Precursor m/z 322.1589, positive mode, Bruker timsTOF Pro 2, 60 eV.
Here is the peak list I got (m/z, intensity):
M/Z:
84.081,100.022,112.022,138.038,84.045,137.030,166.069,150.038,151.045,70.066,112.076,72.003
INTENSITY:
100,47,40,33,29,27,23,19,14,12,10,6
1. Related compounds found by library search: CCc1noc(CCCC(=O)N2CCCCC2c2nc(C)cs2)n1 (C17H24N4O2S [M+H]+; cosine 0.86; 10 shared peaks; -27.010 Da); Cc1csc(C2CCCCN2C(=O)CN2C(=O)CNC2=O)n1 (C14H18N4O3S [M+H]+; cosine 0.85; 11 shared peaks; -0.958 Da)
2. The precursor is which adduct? [M+H]+
3. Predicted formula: C16H23N3O2S
4. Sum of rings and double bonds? 7
5. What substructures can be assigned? amide; lactam; piperidine; thiazole
6. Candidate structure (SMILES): CCN1CC(C(=O)N2CCCCC2c2nc(C)cs2)CC1=O
